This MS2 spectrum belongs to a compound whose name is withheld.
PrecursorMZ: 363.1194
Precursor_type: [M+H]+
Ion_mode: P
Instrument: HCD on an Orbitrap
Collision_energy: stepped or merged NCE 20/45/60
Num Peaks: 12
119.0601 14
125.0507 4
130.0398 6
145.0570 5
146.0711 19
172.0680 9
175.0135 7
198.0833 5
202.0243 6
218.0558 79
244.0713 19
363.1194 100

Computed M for [M+H]+: 363.1194 - 1.0073 = 362.1121
How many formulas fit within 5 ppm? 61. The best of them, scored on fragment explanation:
C9H24FN6O2PS2 -0.7 ppm, 72%
C16H16F2N6S -1.1 ppm, 100%
C18H14N6O3 -1.7 ppm, 86%
C18H19F5S -1.8 ppm, 72%
C10H16ClFN10O2 -2.5 ppm, 89%
For C16H16F2N6S, m/z 198.0833 corresponds to C9H10F2N3+; C10H16ClFN10O2 offers no such fragment.
The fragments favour C16H16F2N6S (-1.1 ppm; RDBE 11).
How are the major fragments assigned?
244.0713 C10H12F2N3S+, loss of C6H5N3
218.0558 C8H10F2N3S+, loss of C8H7N3
202.0243 C7H6F2N3S+, loss of C9H11N3
198.0833 C9H10F2N3+, loss of C7H7N3S
175.0135 C6H5F2N2S+, loss of C10H12N4
172.0680 C7H8F2N3+, loss of C9H9N3S
146.0711 C8H8N3+, loss of C8H9F2N3S
130.0398 C7H4N3+, loss of C9H13F2N3S
119.0601 C7H7N2+, loss of C9H10F2N4S
Result: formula C16H16F2N6S, SMILES n1c(N2CCN(c3ccc(C#N)nc3)CC2)cc(C(F)F)nc1SC
